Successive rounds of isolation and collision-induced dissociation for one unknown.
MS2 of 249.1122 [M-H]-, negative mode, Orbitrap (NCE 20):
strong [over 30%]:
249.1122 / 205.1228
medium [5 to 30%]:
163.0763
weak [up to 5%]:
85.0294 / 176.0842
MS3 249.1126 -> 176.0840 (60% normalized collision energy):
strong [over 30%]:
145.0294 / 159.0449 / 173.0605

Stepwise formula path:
C14H17O4- -(C3H5O2)-> C11H12O2-
Provide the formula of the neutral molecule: C14H18O4
Compound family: 1-benzopyrans
Deduced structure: Cc1c(C)c2c(c(C)c1O)CCC(C)(C(=O)O)O2
Name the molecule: Trolox
